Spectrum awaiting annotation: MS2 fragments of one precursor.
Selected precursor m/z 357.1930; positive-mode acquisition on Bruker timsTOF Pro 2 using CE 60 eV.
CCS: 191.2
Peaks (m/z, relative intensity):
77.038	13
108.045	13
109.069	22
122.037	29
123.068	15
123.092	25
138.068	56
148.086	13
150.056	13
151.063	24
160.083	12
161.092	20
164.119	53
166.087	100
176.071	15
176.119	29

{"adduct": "[M+H]+", "formula": "C19H24N4O3", "smiles": "c1(C)cc(C)nc(N(C)C2CCN(c3cc(OC)cc(OC)c3)C2=O)n1"}
